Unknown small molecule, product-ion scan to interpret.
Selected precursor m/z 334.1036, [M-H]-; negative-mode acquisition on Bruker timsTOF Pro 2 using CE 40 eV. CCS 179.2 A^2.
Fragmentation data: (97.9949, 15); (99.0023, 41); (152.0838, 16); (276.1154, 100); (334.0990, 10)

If [M-H]- is correct, the neutral compound is 334.1036 + 1.0073 = 335.1109 Da.
How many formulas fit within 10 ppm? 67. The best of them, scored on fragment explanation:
C9H18FN9S2 -0.6 ppm, 100%
C11H21F4N3S2 -1.3 ppm, 100%
C16H18FN3O2S +1.5 ppm, 100%
C16H18FN3O2S or C9H18FN9S2? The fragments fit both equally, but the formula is C16H18FN3O2S (+1.5 ppm, RDBE 9).
Assigned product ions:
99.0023 C3H3N2S-, loss of C13H14FNO2
97.9949 C3H2N2S-, loss of C13H15FNO2
Suggested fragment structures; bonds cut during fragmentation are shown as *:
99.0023 *Nc1nccs1
97.9949 *Nc1nccs1
Solution: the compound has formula C16H18FN3O2S and SMILES CC(C(=O)Nc1nccs1)N1CCOC(c2ccc(F)cc2)C1.
